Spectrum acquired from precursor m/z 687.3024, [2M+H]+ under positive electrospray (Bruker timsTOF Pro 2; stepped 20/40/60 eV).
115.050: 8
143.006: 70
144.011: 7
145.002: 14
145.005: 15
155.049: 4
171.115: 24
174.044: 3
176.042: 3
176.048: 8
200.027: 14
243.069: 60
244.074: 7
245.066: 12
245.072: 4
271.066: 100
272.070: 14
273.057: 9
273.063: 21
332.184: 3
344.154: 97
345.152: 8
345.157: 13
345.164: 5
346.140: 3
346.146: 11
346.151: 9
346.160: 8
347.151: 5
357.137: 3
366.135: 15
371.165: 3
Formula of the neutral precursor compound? C16H23ClFN3O2. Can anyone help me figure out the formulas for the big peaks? 344.154 C16H24ClFN3O2+, 243.069 C11H13ClFN2O+, 171.115 C8H15N2O2+. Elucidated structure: CCC(C)NC(=O)C(C)NC(=O)N(C)Cc1ccc(Cl)c(F)c1.
